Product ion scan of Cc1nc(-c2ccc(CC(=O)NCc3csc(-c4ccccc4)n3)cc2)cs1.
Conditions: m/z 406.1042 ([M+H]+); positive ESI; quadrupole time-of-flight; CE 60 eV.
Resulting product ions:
ABUNDANT [> 30 %]: 188.054 147.027 174.038 70.995 104.050
LESS ABUNDANT [5–30 %]: 103.054 190.051 216.048
LOW ABUNDANCE [≤ 5 %]: 149.023 176.035 115.055 77.038
CCS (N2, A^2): 201.8
